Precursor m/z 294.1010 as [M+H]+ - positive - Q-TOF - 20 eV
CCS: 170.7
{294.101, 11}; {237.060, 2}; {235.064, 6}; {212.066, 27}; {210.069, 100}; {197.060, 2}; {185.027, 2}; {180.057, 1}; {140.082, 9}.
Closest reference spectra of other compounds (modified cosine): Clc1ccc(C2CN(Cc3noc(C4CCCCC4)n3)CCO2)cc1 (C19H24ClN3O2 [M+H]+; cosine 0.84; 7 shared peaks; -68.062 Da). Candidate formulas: C7H15F4N5OS (+1.3 ppm), C11H17ClFN3O3 (-1.8 ppm), C14H16ClN3O2 (+2.1 ppm); 39 CHNOPSFCl formulas within 10 ppm. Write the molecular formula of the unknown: C14H16ClN3O2. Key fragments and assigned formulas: 235.064 C12H12ClN2O+, 210.069 C11H13ClNO+, 140.082 C6H10N3O+. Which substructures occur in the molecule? tertiary amine, benzene ring, morpholine, aryl chloride. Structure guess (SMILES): Cc1nnc(CN2CCOC(c3ccc(Cl)cc3)C2)o1.
